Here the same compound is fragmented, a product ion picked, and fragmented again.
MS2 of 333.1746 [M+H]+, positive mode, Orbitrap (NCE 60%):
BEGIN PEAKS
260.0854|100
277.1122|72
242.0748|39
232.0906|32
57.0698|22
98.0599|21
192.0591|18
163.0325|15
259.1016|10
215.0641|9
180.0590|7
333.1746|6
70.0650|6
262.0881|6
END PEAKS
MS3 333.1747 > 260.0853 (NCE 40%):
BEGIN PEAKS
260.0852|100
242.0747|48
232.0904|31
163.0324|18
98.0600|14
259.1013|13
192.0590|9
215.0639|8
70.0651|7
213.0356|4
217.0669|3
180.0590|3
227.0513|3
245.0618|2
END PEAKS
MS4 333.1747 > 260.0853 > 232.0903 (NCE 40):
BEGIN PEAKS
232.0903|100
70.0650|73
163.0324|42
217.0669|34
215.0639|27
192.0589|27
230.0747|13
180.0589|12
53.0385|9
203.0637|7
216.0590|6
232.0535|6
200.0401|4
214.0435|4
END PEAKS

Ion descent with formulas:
C17H25N4OS+ -(C4H11N)-> C13H14N3OS+ -(CO)-> C12H14N3S+
{"formula": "C17H24N4OS", "name": "N-tert-butyl-1-{6-ethylthieno[2,3-d]pyrimidin-4-yl}pyrrolidine-3-carboxamide", "smiles": "CCc1cc2c(N3CCC(C(=O)NC(C)(C)C)C3)ncnc2s1"}
